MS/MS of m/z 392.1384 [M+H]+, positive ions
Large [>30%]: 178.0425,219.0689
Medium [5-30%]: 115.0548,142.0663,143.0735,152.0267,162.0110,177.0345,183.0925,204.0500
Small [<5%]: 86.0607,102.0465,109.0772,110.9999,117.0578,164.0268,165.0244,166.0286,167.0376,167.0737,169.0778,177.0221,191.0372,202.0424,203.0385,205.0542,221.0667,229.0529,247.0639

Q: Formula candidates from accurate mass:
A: C10H15F6N9O (+1.9 ppm), C10H27ClN7O3PS (-2.8 ppm), C19H22ClN3O4 (+3.2 ppm); 122 CHNOPSFCl formulas within 10 ppm
Q: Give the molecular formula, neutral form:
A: C19H22ClN3O4
Q: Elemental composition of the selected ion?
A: C19H23ClN3O4+
Q: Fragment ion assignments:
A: 219.0689 C12H12ClN2+, 205.0542 C11H10ClN2+, 203.0385 C11H8ClN2+, 183.0925 C12H11N2+
Q: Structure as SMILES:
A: Cc1nn(-c2ccc(Cl)cc2)c(C)c1CC(=O)N1CCOC(CC(=O)O)C1
Q: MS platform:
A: Bruker timsTOF Pro 2
Q: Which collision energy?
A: 60 eV
Q: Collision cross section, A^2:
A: 196.8
